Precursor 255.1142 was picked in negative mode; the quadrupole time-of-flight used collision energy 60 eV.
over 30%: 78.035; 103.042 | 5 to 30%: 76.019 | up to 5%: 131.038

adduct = [M-H]-
formula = C15H16N2O2
groups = amide, benzene ring, pyridine
smiles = CCOCc1ccc(NC(=O)c2ccncc2)cc1
